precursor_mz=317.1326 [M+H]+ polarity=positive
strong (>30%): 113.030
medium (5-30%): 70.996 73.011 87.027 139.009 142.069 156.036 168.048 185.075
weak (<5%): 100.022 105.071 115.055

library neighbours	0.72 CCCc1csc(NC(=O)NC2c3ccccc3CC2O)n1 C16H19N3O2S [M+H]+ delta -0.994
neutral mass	316.1245
formula	C17H20N2O2S
fragments	185.075 C8H13N2OS+; 168.048 C8H10NOS+; 156.036 C6H8N2OS+; 142.069 C7H12NS+; 139.009 C6H5NOS+; 113.030 C5H7NS+; 105.071 C8H9+; 100.022 C4H6NS+
smiles	CCCc1nc(C)c(C(=O)NC2c3ccccc3CC2O)s1
name	N-(2-hydroxy-2,3-dihydro-1H-inden-1-yl)-4-methyl-2-propyl-1,3-thiazole-5-carboxamide
instrument	Bruker timsTOF Pro 2
collision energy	60 eV
ccs	182.2
